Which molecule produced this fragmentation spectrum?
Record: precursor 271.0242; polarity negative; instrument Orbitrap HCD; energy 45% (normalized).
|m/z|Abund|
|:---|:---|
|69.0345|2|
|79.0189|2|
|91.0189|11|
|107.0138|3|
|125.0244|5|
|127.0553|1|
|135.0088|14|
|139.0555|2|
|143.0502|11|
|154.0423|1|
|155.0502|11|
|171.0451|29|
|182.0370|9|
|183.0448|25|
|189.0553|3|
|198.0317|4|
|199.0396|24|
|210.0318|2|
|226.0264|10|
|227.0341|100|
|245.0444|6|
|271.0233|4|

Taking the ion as [M-H]-, the neutral mass is 271.0242 + 1.0073 = 272.0315 Da.
Filtering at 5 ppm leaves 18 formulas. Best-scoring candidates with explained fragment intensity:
C12H10F2O3S -1.5 ppm, 98%
C14H8O6 -2.2 ppm, 97%
C6H11F2N4O2PS +2.3 ppm, 97%
C15H9FO2S +2.7 ppm, 79%
C6H10ClFN4O5 -3.3 ppm, 92%
Result: C14H8O6 (-2.2 ppm, RDBE 11). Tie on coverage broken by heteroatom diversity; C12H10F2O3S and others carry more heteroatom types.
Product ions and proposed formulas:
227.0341 C13H7O4-, loss of carbon dioxide (CO2)
226.0264 C13H6O4-, loss of CHO2
199.0396 C12H7O3-, loss of C2O3
198.0317 C12H6O3-, loss of C2HO3
183.0448 C12H7O2-, loss of C2O4
182.0370 C12H6O2-, loss of C2HO4
Proposed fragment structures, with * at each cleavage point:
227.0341 *c1cc(O)c2c(=O)c3cc(O)ccc3oc2c1
226.0264 *c1cc(O)c2c(=O)c3cc(O)ccc3oc2c1
Verdict: O=C(O)c1cc(O)c2c(=O)c3cc(O)ccc3oc2c1 (formula C14H8O6).
To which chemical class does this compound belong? 1-benzopyrans
